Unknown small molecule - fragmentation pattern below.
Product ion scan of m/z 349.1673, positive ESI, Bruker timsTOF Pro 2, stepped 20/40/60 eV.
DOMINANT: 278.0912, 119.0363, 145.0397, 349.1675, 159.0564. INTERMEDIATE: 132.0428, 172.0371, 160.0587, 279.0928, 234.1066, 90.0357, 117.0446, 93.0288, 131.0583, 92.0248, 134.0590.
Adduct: [M+H]+
Neutral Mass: 348.1586
Precursor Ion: C20H21N4O2+
Fragments: 159.0564 C9H7N2O+, 145.0397 C8H5N2O+, 134.0590 C8H8NO+, 117.0446 C7H5N2+, 90.0357 C6H4N+
Formula: C20H20N4O2
Name: 4-oxo-N-{2-[(pyrrolidin-1-yl)methyl]phenyl}-1,4-dihydrocinnoline-3-carboxamide
Smiles: C1CCCN1Cc1ccccc1NC(=O)c1n[nH]c2ccccc2c1=O
